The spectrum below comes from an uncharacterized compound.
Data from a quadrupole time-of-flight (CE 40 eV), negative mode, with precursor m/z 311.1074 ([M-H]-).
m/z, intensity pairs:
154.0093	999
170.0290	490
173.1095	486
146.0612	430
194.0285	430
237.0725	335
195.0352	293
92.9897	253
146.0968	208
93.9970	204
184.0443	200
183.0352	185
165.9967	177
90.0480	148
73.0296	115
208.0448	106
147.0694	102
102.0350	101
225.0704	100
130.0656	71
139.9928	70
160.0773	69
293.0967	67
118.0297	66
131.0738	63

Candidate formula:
C14H20N2O4S
Which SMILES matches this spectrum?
CNS(=O)(=O)c1ccc(CN2CCCC2(C)C(=O)O)cc1
